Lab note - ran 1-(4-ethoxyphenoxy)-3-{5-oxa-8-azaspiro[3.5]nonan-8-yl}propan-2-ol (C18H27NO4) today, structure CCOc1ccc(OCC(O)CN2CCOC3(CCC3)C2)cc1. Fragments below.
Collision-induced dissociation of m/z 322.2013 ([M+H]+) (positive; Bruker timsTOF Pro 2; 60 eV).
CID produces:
77.0395	49
79.0552	20
80.0506	19
81.0344	24
82.0660	100
84.0816	18
91.0551	36
94.0658	24
95.0498	30
96.0815	37
98.0606	28
103.0552	23
108.0817	19
109.0290	47
110.0365	19
110.0971	19
112.0763	37
121.0653	34
126.0917	41
140.1076	38
